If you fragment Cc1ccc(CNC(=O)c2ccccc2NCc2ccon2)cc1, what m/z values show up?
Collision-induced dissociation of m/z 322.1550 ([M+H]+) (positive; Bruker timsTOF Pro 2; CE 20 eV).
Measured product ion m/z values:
         mz  Height (%)       label
===================================
    105.070          17       C8H9+
    132.045           7     C8H6NO+
    145.077           2     C9H9N2+
    173.071          10   C10H9N2O+
    201.067         100  C11H9N2O2+
    305.129           3 C19H17N2O2+
    322.156           4 C19H20N3O2+
Collision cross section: 181.5
